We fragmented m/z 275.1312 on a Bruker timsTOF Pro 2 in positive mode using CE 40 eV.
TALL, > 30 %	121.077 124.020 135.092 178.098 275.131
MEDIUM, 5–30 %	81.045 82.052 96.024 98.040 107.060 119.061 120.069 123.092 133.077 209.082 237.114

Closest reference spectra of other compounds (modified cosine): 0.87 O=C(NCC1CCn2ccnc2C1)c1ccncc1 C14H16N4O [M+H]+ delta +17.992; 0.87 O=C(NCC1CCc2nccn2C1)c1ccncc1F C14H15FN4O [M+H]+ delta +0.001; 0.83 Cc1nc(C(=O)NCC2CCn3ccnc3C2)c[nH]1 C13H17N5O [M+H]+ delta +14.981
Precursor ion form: [M+H]+
Formulas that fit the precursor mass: C14H15FN4O (+3.4 ppm), C9H21F2N2O3P (-6.8 ppm), C13H19FO5 (+8.3 ppm); 21 CHNOPSFCl formulas within 10 ppm
Formula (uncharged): C14H15FN4O
Major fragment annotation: 178.098 C9H12N3O+; 124.020 C6H3FNO+; 121.077 C7H9N2+; 98.040 C5H5FN+; 81.045 C4H5N2+
Structure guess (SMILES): O=C(NCC1CCn2ccnc2C1)c1ccncc1F
